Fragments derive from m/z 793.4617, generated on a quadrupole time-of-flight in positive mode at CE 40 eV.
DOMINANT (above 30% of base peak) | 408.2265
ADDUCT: [2M+Na]+
FORMULA: C22H31N3O3
FRAGMENTS: 408.2265 C22H31N3NaO3+
